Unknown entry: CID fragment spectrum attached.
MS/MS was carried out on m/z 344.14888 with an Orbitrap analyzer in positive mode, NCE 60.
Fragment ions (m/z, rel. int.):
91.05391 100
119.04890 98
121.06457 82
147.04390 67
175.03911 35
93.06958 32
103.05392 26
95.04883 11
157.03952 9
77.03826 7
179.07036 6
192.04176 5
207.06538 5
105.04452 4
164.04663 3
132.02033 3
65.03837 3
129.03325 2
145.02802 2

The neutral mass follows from [M+H]+ as 344.14888 - 1.0073 = 343.1416 Da.
Note: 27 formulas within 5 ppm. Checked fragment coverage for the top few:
C19H21NO5 -1.1 ppm, 97%
C13H22N5O4P +1.9 ppm, 98%
C12H21N7O3S -3.1 ppm, 98%
C12H18FN7O4 +3.4 ppm, 98%
Tied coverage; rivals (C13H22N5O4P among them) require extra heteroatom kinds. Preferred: C19H21NO5, -1.1 ppm, RDBE 10.
My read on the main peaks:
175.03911 C10H7O3+, loss of C9H15NO2
147.04390 C9H7O2+, loss of C10H15NO3; coumaroyl acylium
121.06457 C8H9O+, loss of C11H13NO4
119.04890 C8H7O+, loss of C11H15NO4
103.05392 C8H7+, loss of C11H15NO5
95.04883 C6H7O+, loss of C13H15NO4
93.06958 C7H9+, loss of C12H13NO5
91.05391 C7H7+, loss of C12H15NO5; benzyl/tropylium
77.03826 C6H5+, loss of C13H17NO5; phenyl
Fragment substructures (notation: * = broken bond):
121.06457 *CCc1ccc(O)cc1
119.04890 *CCc1ccc(O)cc1
103.05392 *CCc1ccc(*)cc1
95.04883 *c1ccc(O)cc1
Has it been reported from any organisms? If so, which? Raphanus sativus, Lindera glauca
The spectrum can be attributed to N-Trans-Sinapoyltyramine, C19H21NO5, COc1cc(C=CC(=O)NCCc2ccc(O)cc2)cc(OC)c1O.
